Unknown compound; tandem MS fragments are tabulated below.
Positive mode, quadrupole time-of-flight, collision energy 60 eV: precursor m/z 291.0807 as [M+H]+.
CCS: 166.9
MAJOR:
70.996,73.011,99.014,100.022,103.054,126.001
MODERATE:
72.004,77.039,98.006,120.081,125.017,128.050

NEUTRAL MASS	290.0725
PRECURSOR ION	C14H15N2O3S+
FRAGMENTS	126.001 C5H4NOS+; 120.081 C8H10N+; 103.054 C8H7+; 100.022 C4H6NS+; 99.014 C4H5NS+
FORMULA	C14H14N2O3S
SMILES	C(c1ccccc1)C(NC(=O)c1scnc1C)C(=O)O
